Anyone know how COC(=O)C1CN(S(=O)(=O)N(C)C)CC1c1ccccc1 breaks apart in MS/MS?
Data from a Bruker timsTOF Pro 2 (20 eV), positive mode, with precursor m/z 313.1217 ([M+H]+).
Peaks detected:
# m/z	norm. int.	assignment
281.096	999	C13H17N2O3S+
208.044	322	C10H10NO2S+
172.077	218	C11H10NO+
313.122	169	C14H21N2O4S+
268.064	107	C12H14NO4S+
236.038	102	C11H10NO3S+
108.012	99	C2H6NO2S+
145.066	58	C10H9O+
129.071	45	C10H9+
156.082	43	C11H10N+
137.039	33
174.092	27	C11H12NO+
Collision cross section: 166.7
